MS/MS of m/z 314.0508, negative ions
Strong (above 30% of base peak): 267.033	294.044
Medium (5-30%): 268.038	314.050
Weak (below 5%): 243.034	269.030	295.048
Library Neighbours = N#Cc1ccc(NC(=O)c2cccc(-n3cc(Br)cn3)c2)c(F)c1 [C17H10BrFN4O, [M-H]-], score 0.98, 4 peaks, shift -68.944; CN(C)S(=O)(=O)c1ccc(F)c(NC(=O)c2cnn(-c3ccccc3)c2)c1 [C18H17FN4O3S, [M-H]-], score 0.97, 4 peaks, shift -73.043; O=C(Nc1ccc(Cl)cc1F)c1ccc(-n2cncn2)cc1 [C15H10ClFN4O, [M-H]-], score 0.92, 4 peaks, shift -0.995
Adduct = [M-H]-
Formula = C16H11ClFN3O
Precursor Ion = C16H10ClFN3O-
Smiles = O=C(Nc1ccc(Cl)cc1F)c1ccc(-n2cccn2)cc1
Instrument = Bruker timsTOF Pro 2
Collision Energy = 20 eV
Ccs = 172.7
